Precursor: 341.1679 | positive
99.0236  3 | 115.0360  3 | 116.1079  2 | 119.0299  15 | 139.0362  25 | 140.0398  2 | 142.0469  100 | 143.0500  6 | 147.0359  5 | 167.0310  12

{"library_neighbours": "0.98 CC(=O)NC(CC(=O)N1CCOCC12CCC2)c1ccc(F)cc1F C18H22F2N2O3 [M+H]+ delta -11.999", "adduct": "[M+H]+", "formula": "C17H22F2N2O3", "fragments": "167.0310 C9H5F2O+, 142.0469 C7H6F2N+, 139.0362 C8H5F2+, 115.0360 C6H5F2+", "name": "N-[1-(2,6-difluorophenyl)-3-(2-ethylmorpholin-4-yl)-3-oxopropyl]acetamide", "smiles": "CCC1CN(C(=O)CC(NC(C)=O)c2c(F)cccc2F)CCO1", "instrument": "Bruker timsTOF Pro 2", "collision_energy": "60 eV", "ccs": "179.4"}
